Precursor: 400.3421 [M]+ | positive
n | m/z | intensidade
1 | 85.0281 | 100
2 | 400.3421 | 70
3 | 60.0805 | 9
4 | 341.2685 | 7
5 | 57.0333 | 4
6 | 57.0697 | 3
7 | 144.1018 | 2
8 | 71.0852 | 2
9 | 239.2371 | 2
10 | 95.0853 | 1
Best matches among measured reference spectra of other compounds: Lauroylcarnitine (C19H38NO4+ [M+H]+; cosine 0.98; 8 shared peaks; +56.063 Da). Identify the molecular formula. C23H46NO4+. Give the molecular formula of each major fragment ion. 341.2685 C20H37O4+, 85.0281 C4H5O2+, 60.0805 C3H10N+, 57.0697 C4H9+, 57.0333 C3H5O+. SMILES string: C(CCCCCCCCCCCCC)CC(=O)OC(CC(=O)O)C[N+](C)(C)C. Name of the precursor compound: Palmitoylcarnitine. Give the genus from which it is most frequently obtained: Homo. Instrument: Orbitrap ID-X. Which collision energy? NCE 20/45/60 merged.
